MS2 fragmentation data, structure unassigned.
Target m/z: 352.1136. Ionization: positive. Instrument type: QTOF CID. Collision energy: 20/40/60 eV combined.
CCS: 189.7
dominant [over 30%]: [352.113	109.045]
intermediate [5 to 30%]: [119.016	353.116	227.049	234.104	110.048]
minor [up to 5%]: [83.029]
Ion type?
[M+H]+
Determine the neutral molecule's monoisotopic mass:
351.1053
Formula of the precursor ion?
C16H19FN3O3S+
Write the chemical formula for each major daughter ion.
227.049 C9H11N2O3S+, 119.016 C4H7O2S+, 109.045 C7H6F+
Anyone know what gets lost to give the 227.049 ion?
C7H8FN
Notable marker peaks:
109.045 = fluorobenzyl
Provide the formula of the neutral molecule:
C16H18FN3O3S
What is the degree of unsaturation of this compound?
9
Annotated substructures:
amide; benzene ring; pyrazole; aryl fluoride
Best-matching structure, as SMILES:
Cc1c(C(=O)NCc2ccc(F)cc2)cnn1C1CCS(=O)(=O)C1
Putative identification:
1-(1,1-dioxo-1lambda6-thiolan-3-yl)-N-[(4-fluorophenyl)methyl]-5-methyl-1H-pyrazole-4-carboxamide
